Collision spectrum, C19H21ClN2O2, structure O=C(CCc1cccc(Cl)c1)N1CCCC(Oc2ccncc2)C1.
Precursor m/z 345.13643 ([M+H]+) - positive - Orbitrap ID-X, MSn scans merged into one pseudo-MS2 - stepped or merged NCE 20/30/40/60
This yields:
intense (30-100%) | 84.08050 [C5H10N+]; 250.09930 [C14H17ClNO+]
moderate (5-30%) | 56.04932 [C3H6N+]; 96.04424 [C5H6NO+]; 103.05411 [C8H7+]; 125.01510 [C7H6Cl+]; 139.03074 [C8H8Cl+]
faint (0-5%) | 95.04904 [C6H7O+]; 345.13559 [C19H22ClN2O2+]
